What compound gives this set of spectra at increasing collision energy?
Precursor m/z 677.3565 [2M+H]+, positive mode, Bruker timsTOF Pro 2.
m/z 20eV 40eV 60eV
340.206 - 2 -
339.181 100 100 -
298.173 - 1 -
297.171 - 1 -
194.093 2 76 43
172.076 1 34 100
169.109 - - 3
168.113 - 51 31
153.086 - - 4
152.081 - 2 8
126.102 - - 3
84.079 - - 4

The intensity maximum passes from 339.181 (C19H23N4O2+) at low energy to 172.076 (C11H10NO+) at high energy.
- Main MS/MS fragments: 339.181 C19H23N4O2+; 194.093 C9H12N3O2+; 172.076 C11H10NO+; 168.113 C8H14N3O+
- Composition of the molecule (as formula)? C19H22N4O2
- Give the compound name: 4,6-dimethyl-2-[3-(5-methyl-1,2,4-oxadiazol-3-yl)piperidine-1-carbonyl]-1H-indole
- Elucidated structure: Cc1cc(C)c2cc(C(=O)N3CCCC(c4noc(C)n4)C3)[nH]c2c1
